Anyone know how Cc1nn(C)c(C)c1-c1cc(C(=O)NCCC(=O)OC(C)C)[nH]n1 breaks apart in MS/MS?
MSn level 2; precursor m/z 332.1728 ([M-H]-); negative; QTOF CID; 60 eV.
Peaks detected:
<5%: 131.058, 132.067, 161.150, 175.103 | 5-30%: 102.034, 105.047, 131.061, 175.098 | >30%: 160.076
Collision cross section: 189.5
